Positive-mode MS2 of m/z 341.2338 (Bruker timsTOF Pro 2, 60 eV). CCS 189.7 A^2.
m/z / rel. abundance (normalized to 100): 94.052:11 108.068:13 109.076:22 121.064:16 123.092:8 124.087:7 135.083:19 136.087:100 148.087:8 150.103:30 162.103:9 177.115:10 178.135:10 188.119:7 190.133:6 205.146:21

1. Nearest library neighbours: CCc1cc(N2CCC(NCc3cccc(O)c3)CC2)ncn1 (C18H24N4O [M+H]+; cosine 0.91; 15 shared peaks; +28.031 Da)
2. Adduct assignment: [M+H]+
3. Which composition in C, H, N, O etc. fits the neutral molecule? C20H28N4O
4. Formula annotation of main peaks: 205.146 C11H17N4+, 178.135 C10H16N3+, 150.103 C8H12N3+, 136.087 C7H10N3+, 121.064 C8H9O+, 109.076 C6H9N2+, 108.068 C6H8N2+, 94.052 C5H6N2+
5. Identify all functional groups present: methoxy; secondary amine; benzene ring; piperidine; pyrimidine
6. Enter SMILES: c1nc(CC)cc(N2CCC(NCc3ccc(C)c(OC)c3)CC2)n1
7. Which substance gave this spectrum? 1-(6-ethylpyrimidin-4-yl)-N-[(3-methoxy-4-methylphenyl)methyl]piperidin-4-amine
